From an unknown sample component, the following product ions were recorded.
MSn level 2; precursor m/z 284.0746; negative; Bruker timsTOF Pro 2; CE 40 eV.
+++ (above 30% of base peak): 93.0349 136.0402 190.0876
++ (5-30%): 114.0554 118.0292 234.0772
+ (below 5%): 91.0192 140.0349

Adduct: [M-H]-
Formula: C13H13F2NO4
Smiles: c1(OC(F)F)ccccc1C(=O)NCC1(C(=O)O)CC1
